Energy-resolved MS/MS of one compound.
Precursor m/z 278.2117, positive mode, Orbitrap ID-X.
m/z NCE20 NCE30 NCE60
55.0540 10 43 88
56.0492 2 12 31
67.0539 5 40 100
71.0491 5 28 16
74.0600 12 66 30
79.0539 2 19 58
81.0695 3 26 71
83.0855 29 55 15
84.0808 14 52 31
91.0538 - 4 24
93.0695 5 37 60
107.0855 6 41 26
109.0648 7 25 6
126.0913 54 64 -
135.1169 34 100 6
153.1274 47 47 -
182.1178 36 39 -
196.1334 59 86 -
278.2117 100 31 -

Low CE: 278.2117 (C17H28NO2+) most intense. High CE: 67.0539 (C5H7+) most intense.
1. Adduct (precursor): [M+H-H2O]+
2. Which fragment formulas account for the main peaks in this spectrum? 196.1334 C11H18NO2+; 182.1178 C10H16NO2+; 153.1274 C10H17O+; 135.1169 C10H15+; 126.0913 C7H12NO+; 109.0648 C7H9O+; 107.0855 C8H11+; 93.0695 C7H9+
3. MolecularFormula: C17H29NO3
4. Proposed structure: CC(O)(CC(=O)NC1CCOC2(CCCCC2)C1)C1CC1
